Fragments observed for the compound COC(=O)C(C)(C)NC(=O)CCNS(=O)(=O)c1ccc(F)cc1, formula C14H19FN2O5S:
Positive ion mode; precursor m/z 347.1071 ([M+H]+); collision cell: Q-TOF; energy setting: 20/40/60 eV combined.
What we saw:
S (30-100%): 95.0293 [C6H4F+] / 158.9914 [C6H4FO2S+] / 188.0180 [C7H7FNO2S+] / 287.0865 [C12H16FN2O3S+]. M (5-30%): 75.0231 [C6H3+] / 118.0865 [C5H12NO2+] / 123.0357 / 289.0847 / 315.0812 [C13H16FN2O4S+]. W (0-5%): 74.0155 [C6H2+] / 101.0595 [C5H9O2+] / 160.9877 / 230.0275.
